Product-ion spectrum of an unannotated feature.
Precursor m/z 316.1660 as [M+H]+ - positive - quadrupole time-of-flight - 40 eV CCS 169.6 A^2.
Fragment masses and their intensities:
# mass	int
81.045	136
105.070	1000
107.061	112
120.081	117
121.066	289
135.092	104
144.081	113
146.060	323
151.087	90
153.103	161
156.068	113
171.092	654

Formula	C17H21N3O3
Smiles	O=C(NCc1cccc(CO)c1)C1CCCOC1c1cn[nH]c1
